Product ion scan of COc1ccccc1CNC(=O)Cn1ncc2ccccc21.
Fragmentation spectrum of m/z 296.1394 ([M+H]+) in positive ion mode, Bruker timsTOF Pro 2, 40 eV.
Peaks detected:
- Mz 91.0543 Int 100
- Mz 93.0699 Int 11
- Mz 121.0651 Int 34
- Mz 131.0611 Int 5
- Mz 145.0764 Int 4
CCS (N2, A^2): 172.8
